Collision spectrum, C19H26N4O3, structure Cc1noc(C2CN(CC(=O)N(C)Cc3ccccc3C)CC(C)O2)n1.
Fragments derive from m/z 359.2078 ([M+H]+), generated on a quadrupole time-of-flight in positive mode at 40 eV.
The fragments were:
# Major (above 30% of base peak)
105.071 [C8H9+], 112.076 [C6H10NO+], 196.109 [C9H14N3O2+]
# Moderate (5-30%)
111.056 [C5H7N2O+]
# Minor (below 5%)
69.046 [C3H5N2+]
Ion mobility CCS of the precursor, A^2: 193.2
